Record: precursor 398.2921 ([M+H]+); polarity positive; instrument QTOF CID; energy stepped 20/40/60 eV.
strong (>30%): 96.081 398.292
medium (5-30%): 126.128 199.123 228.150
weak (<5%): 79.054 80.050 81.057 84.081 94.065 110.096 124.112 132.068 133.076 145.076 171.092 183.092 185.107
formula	C23H35N5O
smiles	CC(C)N1CCC(NC(=O)CN2CCC(Cc3nc4ccccc4[nH]3)CC2)CC1
